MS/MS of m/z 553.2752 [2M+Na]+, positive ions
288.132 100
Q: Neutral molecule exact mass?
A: 265.1426
Q: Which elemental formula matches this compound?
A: C13H19N3O3
Q: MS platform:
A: Bruker timsTOF Pro 2
Q: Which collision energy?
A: stepped 20/40/60 eV
Q: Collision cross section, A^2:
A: 236.4
